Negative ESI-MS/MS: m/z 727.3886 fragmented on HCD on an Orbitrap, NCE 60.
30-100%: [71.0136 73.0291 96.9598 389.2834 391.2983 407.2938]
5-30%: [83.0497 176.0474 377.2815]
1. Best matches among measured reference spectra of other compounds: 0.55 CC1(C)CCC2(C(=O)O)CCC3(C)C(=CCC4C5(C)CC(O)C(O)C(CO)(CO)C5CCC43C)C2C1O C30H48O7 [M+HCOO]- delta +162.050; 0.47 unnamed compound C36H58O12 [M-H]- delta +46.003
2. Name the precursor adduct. [M+HCOO]-
3. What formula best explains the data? C36H58O12
4. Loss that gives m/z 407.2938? C9H20O12
5. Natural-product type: Terpenoids / Triterpenoids
6. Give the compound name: Combreglucoside
7. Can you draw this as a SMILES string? OC1CC2(C)C(CC=C3C4C(O)C(C)(C)CCC4(C(=O)OC4OC(CO)C(O)C(O)C4O)CCC32C)C2(C)CC(O)C(O)C(C)(CO)C12
8. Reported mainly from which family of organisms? Combretaceae
